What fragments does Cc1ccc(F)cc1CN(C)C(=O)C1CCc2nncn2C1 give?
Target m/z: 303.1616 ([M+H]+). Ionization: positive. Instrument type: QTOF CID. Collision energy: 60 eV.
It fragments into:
123.061:999 122.072:119 121.045:42 103.055:339 102.046:27 101.039:30 97.045:70 77.039:280
